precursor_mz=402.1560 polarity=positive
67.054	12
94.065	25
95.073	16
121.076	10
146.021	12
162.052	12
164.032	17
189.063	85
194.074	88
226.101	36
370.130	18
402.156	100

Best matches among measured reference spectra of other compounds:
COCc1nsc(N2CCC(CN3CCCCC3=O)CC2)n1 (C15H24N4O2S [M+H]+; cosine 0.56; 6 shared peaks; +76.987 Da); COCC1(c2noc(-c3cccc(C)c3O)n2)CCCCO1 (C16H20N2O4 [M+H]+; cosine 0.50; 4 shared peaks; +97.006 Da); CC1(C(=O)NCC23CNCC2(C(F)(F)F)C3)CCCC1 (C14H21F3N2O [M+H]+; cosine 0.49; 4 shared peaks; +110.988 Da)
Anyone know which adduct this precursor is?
[M+H]+
Formula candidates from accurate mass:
C21H27Cl2F2N (-0.3 ppm), C17H22F3N5OS (-2.5 ppm), C13H27N3O9S (+4.8 ppm); 60 CHNOPSFCl formulas within 5 ppm
Proposed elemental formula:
C17H22F3N5OS
MS2 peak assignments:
370.130 C16H19F3N5S+; 226.101 C10H16N3OS+; 194.074 C9H12N3S+; 189.063 C8H8F3N2+; 146.021 C6H3F3N+; 121.076 C7H9N2+; 94.065 C6H8N+; 67.054 C5H7+
How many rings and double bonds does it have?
8
SMILES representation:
COCc1nsc(N2CCC(CN(C)c3cc(C(F)(F)F)ccn3)CC2)n1
Which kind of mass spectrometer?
Orbitrap ID-X, MSn scans merged into one pseudo-MS2
Collision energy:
stepped or merged NCE 20/40/45/60
